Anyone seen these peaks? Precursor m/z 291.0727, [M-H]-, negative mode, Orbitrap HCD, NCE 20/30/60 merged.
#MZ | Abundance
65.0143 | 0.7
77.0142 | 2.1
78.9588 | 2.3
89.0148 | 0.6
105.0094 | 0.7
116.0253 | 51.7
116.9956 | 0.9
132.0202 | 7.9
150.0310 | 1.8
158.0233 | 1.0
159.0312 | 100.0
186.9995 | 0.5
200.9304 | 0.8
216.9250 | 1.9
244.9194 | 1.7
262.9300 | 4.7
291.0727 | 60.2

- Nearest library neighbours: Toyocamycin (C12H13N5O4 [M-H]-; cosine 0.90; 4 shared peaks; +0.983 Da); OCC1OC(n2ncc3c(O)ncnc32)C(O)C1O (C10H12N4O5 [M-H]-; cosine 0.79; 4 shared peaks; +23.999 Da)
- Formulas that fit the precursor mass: C8H16F3N2O4P (0.0 ppm), C13H13FN4OS (+1.9 ppm), C12H12N4O5 (-2.7 ppm), C8H8F4N8 (-2.8 ppm); 22 CHNOPSFCl formulas within 5 ppm
- Neutral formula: C12H12N4O5
- From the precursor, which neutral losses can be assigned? C5H8O4 (an anhydropentose) to 159.0312
- What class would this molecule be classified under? Nucleosides, nucleotides, and analogues / Pyrrolopyrimidine nucleosides and nucleotides
- Can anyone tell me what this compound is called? Jaspamycin
- Can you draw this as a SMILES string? n1(C2OC(CO)C(O)C2O)cc(C#N)c2c(=O)[nH]cnc21
